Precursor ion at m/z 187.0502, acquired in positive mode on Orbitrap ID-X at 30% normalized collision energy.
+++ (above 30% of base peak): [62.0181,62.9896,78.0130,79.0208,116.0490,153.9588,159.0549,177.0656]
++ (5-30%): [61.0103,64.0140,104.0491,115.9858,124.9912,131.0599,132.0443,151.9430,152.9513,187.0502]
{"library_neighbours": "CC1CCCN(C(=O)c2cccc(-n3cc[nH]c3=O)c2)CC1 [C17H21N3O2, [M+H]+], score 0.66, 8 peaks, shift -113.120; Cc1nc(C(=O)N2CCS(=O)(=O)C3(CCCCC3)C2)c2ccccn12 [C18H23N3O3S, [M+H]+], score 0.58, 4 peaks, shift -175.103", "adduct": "[M+H-H2O]+", "neutral_mass": "204.0535", "candidate_formulas": "C10H8N2O3 (0.0 ppm), C8H10F2N2S (+1.0 ppm), C6H12F3O2P (+3.9 ppm), C5H9ClN6O (+4.2 ppm); 6 CHNOPSFCl formulas within 5 ppm", "formula": "C10H8N2O3", "fragments": "159.0549 C9H7N2O+; 131.0599 C8H7N2+", "smiles": "O=C(O)c1cccc(-n2cc[nH]c2=O)c1"}
